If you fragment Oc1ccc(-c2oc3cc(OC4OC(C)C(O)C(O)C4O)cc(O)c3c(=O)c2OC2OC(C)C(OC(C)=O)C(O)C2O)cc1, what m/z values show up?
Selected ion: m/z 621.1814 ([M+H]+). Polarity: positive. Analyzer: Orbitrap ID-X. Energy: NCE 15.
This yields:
69.033: 6 [C4H5O+], 83.049: 6 [C5H7O+], 111.044: 13 [C6H7O2+], 129.055: 54 [C6H9O3+], 189.076: 82 [C8H13O5+], 287.056: 61 [C15H11O6+], 433.113: 100 [C21H21O10+], 475.123: 3 [C23H23O11+]
